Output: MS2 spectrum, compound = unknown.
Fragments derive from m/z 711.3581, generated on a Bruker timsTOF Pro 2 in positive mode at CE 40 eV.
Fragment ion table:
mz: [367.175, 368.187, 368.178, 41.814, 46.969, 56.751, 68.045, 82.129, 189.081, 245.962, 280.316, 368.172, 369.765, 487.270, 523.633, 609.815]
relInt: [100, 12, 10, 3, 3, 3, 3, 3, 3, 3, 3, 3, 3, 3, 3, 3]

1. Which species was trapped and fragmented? [2M+Na]+
2. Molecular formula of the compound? C18H24N4O3
3. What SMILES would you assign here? CCOc1nc2cc(C(=O)NC3C(=O)NCC3(CC)CC)ccc2[nH]1
4. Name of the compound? N-(4,4-diethyl-2-oxopyrrolidin-3-yl)-2-ethoxy-1H-1,3-benzodiazole-5-carboxamide
